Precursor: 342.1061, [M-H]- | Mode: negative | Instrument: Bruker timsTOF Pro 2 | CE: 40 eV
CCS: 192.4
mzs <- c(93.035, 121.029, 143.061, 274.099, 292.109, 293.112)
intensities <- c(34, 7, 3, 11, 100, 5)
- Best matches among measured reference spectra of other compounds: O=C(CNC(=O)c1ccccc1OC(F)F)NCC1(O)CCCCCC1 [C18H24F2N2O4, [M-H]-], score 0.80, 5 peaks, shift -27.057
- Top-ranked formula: C18H15F2N3O2
- Top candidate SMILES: O=C(NCc1ccc(-n2cccn2)cc1)c1ccccc1OC(F)F
